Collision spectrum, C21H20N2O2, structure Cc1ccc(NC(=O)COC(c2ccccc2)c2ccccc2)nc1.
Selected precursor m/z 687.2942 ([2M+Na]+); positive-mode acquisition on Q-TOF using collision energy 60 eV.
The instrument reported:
355.1423[100] "C21H20N2NaO2+"
167.0874[84] "C13H11+"
167.0833[76]
218.1024[8]
CCS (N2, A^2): 274.9
